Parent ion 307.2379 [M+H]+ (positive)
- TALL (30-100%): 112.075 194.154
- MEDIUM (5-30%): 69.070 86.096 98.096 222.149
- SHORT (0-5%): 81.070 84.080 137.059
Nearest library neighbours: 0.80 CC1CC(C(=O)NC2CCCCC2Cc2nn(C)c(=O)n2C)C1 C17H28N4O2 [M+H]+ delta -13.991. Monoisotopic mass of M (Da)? 306.2307. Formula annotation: C18H30N2O2. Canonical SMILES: C1CC(C(=O)N2CCCCC2)CCC1C(=O)N1CCCCC1. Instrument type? Orbitrap ID-X. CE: NCE 60%.
